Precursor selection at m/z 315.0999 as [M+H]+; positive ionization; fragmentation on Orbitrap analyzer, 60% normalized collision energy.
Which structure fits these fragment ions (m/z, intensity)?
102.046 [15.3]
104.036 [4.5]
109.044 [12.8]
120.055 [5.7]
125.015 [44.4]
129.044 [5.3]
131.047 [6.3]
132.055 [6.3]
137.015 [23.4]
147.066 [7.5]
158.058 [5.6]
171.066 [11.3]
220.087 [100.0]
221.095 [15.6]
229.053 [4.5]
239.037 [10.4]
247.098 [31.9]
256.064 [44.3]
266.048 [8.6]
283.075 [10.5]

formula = C16H15ClN4O
smiles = COC(CNc1ncnc2ncccc12)c1ccccc1Cl
